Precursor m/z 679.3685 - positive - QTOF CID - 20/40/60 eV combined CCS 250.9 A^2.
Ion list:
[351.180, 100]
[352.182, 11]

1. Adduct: [2M+Na]+
2. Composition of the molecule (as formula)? C18H24N4O2
3. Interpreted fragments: 351.180 C18H24N4NaO2+
